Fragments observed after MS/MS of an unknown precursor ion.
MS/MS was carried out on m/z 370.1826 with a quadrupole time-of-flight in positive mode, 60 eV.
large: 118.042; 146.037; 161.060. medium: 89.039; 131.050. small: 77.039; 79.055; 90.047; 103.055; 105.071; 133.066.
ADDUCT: [M+H]+
FORMULA: C22H24FNO3
SMILES: COc1ccc2oc(CN3CCC(CO)(Cc4ccc(F)cc4)C3)cc2c1
